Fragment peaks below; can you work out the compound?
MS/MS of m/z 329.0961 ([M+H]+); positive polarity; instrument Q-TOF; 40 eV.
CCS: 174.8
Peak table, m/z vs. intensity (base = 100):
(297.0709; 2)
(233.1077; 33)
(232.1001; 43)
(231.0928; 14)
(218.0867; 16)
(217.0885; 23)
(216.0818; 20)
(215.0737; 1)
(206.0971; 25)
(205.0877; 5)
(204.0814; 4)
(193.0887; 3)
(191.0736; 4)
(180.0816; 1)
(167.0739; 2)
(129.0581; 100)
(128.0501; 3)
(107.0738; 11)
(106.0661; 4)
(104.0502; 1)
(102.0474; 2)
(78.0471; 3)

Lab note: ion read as [M+H]+, so M = 329.0961 - 1.0073 = 328.0888 Da.
formula_candidates=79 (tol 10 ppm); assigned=C17H16N2O3S; error=+2.0 ppm; rdbe=11
Reading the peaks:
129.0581 C9H7N+, loss of C8H10NO3S
107.0738 C7H9N+, loss of C10H8NO3S
106.0661 C7H8N+, loss of C10H9NO3S
78.0471 C6H6+, loss of C11H11N2O3S
Identification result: N-[3-(methoxymethyl)phenyl]quinoline-6-sulfonamide (C17H16N2O3S) with SMILES c1(COC)cccc(NS(=O)(=O)c2ccc3ncccc3c2)c1.
